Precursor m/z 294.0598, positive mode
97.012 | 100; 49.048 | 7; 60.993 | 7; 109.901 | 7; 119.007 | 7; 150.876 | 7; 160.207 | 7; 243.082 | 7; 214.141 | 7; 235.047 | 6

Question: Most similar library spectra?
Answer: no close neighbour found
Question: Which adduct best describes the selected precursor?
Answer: [M+H]+
Question: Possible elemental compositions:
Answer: C8H11F4NO6 (+0.9 ppm), C14H12FNO3S (+1.1 ppm), C7H17Cl2N3O5 (-6.8 ppm), C14H7N5O3 (-8.1 ppm); 51 CHNOPSFCl formulas within 10 ppm
Question: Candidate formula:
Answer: C14H12FNO3S
Question: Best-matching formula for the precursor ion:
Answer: C14H13FNO3S+
Question: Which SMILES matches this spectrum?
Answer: O=C(CCc1cccs1)Nc1ccc(F)c(C(=O)O)c1
Question: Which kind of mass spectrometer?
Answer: Bruker timsTOF Pro 2
Question: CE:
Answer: 60 eV
Question: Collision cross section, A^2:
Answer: 231.9
